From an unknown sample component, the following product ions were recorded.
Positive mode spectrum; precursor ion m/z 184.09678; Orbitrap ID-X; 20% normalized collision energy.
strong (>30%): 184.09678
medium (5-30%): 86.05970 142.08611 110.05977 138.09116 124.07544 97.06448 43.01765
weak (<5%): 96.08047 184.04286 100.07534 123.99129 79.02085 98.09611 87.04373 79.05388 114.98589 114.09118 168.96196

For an [M+H]+ ion, the uncharged species has mass 184.09678 - 1.0073 = 183.0895 Da.
With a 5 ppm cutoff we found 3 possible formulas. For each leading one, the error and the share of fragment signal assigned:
C9H13NO3 -0.2 ppm, 93%
C7H15F2NS +1.0 ppm, 2%
C4H14ClN5O +4.5 ppm, 0%
m/z 142.08611 cannot arise from C7H15F2NS, but from C9H13NO3 it is readily C7H12NO2+.
Fragments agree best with C9H13NO3, which has 4 rings plus double bonds and a -0.2 ppm error.
How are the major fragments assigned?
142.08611 C7H12NO2+, loss of C2H2O
138.09116 C8H12NO+, loss of formic acid (or H2O + CO) (CH2O2)
124.07544 C7H10NO+, loss of C2H4O2
110.05977 C6H8NO+, loss of C3H6O2 (methyl acetate or propionic acid)
43.01765 C2H3O+, loss of C7H11NO2
Cleavage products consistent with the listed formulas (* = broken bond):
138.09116 *C(C)Cc1c(C)noc1C
110.05977 *Cc1c(C)noc1C
Note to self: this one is C(=O)(O)C(C)Cc1c(C)noc1C, C9H13NO3.
